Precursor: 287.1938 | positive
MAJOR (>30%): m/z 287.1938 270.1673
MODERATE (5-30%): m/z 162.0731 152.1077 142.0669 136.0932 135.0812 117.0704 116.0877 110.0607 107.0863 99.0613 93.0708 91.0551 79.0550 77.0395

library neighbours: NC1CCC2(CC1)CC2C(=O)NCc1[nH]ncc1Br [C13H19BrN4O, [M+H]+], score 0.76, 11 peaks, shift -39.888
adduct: [M+H]+
formula: C15H24F2N2O
precursor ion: C15H25F2N2O+
neutral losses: H3N (ammonia) to 270.1673
smiles: NC1CCC2(CC1)CC2C(=O)N1CCCC(F)(F)CC1
instrument: Bruker timsTOF Pro 2
collision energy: stepped 20/40/60 eV
ccs: 167.0
